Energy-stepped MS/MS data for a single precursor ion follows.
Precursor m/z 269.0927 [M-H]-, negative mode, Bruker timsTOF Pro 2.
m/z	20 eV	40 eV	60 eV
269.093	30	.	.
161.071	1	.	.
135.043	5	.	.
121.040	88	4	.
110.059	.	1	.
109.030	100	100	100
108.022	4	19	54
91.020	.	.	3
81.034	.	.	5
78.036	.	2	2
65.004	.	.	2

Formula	C15H14N2O3
Smiles	O=C(NCC1COc2ccccc2O1)c1ccncc1
